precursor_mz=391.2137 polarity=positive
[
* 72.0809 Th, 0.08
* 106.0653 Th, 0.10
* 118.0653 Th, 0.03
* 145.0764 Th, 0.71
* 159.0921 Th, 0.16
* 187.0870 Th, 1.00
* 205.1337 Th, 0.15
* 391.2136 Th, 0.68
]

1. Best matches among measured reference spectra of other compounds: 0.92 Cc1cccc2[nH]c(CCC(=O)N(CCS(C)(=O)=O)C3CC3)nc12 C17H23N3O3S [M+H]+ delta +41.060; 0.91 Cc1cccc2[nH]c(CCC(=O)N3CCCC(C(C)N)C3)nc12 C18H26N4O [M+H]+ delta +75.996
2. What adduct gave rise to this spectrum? [M+H]+
3. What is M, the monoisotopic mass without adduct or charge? 390.2056
4. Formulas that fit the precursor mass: C23H26N4O2 (+2.2 ppm), C17H33F3O4S (+3.2 ppm), C14H33Cl2FN6O (-3.3 ppm), C10H28F2N10O2S (-5.4 ppm); 75 CHNOPSFCl formulas within 10 ppm
5. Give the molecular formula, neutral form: C23H26N4O2
6. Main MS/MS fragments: 187.0870 C11H11N2O+, 159.0921 C10H11N2+, 145.0764 C9H9N2+
7. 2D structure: CCN(C(=O)CCc1nc2c(C)cccc2[nH]1)C1CCN(c2ccccc2)C1=O
8. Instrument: Bruker timsTOF Pro 2
9. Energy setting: stepped 20/40/60 eV
10. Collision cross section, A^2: 192.2
